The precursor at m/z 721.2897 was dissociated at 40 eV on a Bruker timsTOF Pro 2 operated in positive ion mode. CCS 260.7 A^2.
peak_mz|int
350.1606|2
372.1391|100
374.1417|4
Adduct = [2M+Na]+
Formula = C19H21F2NO3
